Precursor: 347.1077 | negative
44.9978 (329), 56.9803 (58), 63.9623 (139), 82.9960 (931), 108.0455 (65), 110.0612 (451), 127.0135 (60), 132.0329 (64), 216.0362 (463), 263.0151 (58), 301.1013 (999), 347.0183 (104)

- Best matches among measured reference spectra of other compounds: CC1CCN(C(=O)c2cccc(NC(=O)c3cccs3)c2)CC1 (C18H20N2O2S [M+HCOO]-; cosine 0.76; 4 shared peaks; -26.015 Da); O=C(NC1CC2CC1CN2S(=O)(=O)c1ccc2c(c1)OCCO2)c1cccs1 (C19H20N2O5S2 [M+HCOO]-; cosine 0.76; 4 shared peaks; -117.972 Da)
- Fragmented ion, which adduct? [M+HCOO]-
- what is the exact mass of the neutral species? 302.1089
- Possible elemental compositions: C24H14 (-0.2 ppm), C16H15F5 (+0.3 ppm), C16H18N2O2S (+2.0 ppm), C13H22ClF3S (+4.0 ppm); 24 CHNOPSFCl formulas within 5 ppm
- What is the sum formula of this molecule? C16H18N2O2S
- What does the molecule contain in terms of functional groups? amide; pyridine; thiophene
- Which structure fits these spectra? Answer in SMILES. O=C(NC(c1cccnc1)C1CCOCC1)c1ccsc1
- Instrument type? Orbitrap ID-X, MSn scans merged into one pseudo-MS2
- Which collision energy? stepped or merged NCE 15/20/40/60
